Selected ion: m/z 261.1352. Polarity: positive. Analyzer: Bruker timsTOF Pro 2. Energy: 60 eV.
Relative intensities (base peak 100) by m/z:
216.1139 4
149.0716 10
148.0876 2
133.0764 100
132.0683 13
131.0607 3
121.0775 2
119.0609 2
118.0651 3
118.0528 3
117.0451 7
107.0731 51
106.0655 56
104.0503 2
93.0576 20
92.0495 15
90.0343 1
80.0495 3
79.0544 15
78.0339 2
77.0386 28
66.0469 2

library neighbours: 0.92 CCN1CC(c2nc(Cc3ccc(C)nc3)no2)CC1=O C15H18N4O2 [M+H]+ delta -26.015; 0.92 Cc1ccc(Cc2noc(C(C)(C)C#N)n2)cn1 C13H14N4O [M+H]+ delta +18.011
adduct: [M+H]+
neutral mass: 260.1273
candidate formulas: C8H19F3N4S (-1.3 ppm), C13H16N4O2 (+2.3 ppm), C11H21N2O3P (-4.1 ppm); 11 CHNOPSFCl formulas within 10 ppm
formula: C13H16N4O2
fragments: 107.0731 C7H9N+, 106.0655 C7H8N+, 77.0386 C6H5+
rdbe: 8
name: 2-methyl-2-{3-[(6-methylpyridin-3-yl)methyl]-1,2,4-oxadiazol-5-yl}propanamide
smiles: n1c(Cc2ccc(C)nc2)noc1C(C)(C)C(N)=O
